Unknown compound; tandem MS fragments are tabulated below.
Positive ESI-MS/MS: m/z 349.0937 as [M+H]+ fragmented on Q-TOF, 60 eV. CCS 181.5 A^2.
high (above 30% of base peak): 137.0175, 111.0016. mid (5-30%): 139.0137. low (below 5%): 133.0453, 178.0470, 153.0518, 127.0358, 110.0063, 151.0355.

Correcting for [M+H]+, the parent compound comes out at 349.0937 - 1.0073 = 348.0864 Da.
107 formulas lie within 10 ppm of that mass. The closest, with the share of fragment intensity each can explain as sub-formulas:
C11H12N10O2S -0.3 ppm, 100%
C16H14F2N4OS +2.3 ppm, 100%
C10H16N6O6S +3.5 ppm, 100%
Peak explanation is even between C16H14F2N4OS and C11H12N10O2S. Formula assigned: C16H14F2N4OS (+2.3 ppm, RDBE 11).
Peak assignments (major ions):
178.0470 C10H6F2N+, loss of C6H9N3OS
153.0518 C9H7F2+, loss of C7H8N4OS
133.0453 C9H6F+, loss of C7H9FN4OS
127.0358 C7H5F2+, loss of C9H10N4OS
Portions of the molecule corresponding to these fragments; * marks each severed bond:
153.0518 *CCc1c(F)cc(F)cc1C*
The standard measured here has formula C16H14F2N4OS and structure C1c2cc(F)cc(F)c2CCN1C(=O)NCc1cn2ccsc2n1.
